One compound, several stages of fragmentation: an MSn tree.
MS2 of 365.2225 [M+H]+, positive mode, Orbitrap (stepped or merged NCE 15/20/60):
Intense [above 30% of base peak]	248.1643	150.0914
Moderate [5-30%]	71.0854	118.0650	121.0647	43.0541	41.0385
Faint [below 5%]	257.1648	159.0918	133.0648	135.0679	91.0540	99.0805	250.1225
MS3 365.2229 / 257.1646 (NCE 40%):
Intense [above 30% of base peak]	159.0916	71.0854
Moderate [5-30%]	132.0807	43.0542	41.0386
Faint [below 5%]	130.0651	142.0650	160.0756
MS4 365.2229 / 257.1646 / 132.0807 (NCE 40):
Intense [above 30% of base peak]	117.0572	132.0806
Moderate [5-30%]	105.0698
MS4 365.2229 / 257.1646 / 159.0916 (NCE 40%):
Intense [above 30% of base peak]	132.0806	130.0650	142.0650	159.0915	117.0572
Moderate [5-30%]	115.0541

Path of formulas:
C23H29N2O2+, minus C7H8O gives C16H21N2O+, minus C7H11NO gives C9H10N+
C23H29N2O2+, minus C7H8O gives C16H21N2O+, minus C6H10O gives C10H11N2+
Which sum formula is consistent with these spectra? C23H28N2O2. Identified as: 2-ethyl-N-[2-(1H-indol-3-yl)-2-(4-methoxyphenyl)ethyl]butanamide. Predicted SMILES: CCC(CC)C(=O)NCC(c1ccc(OC)cc1)c1c[nH]c2ccccc12.
